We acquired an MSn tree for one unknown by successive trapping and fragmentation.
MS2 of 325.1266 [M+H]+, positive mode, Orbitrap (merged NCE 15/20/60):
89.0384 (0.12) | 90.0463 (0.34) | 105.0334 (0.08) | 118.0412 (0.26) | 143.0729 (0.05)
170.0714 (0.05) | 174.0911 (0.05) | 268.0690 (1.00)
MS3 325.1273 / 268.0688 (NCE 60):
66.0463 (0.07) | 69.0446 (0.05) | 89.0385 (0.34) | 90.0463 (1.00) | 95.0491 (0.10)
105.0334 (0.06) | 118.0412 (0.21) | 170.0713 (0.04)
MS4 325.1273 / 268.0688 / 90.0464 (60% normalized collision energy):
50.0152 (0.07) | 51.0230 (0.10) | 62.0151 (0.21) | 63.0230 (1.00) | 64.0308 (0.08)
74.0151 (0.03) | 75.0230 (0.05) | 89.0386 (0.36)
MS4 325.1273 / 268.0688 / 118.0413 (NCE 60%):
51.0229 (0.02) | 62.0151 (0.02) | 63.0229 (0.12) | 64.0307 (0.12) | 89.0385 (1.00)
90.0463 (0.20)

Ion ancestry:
C15H16F3N4O+, minus C3H7N gives C12H9F3N3O+
So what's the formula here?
C15H15F3N4O
Proposed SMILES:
Nc1cn(Cc2ccc(C(=O)NC3CC3)cc2)nc1C(F)(F)F
